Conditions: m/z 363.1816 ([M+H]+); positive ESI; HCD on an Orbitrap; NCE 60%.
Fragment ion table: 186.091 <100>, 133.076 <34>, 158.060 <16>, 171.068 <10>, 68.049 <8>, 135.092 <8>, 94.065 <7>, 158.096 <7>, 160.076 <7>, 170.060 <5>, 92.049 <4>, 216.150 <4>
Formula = C21H22N4O2
Smiles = Cc1cc(C(=O)N2CCCC(c3nc4ccccc4o3)C2)nc(C2CC2)n1
